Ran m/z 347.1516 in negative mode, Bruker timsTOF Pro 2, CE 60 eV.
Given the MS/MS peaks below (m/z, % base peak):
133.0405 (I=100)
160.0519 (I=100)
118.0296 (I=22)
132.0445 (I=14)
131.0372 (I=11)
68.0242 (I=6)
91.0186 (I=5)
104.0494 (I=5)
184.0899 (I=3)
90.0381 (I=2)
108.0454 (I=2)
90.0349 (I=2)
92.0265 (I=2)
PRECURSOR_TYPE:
[M-H]-
MONOISOTOPIC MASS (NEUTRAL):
348.1586
Parent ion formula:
C20H19N4O2-
Which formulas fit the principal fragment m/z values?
160.0519 C8H6N3O-, 132.0445 C8H6NO-, 118.0296 C7H4NO-, 91.0186 C6H3O-, 68.0242 C2H2N3-
What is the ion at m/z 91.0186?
C6H3O-
If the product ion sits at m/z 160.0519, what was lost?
C12H13NO
Deduce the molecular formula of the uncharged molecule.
C20H20N4O2
Double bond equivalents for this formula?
13
List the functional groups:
amide, benzene ring
Structure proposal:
O=C(COc1cccc(-n2cncn2)c1)NC(c1ccccc1)C1CC1
